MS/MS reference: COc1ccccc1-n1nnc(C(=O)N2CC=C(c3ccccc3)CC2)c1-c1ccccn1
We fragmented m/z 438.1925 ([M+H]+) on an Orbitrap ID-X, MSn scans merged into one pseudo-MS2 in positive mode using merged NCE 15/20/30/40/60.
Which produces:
[128.0618 20] C10H8+
[143.0854 13] C11H11+
[179.0604 22]
[180.0682 20]
[193.0759 13]
[210.0788 14]
[236.0581 55]
[238.0737 23]
[251.0815 31]
[253.0971 31]
[279.0880 26] C15H11N4O2+
[438.1924 100] C26H24N5O2+
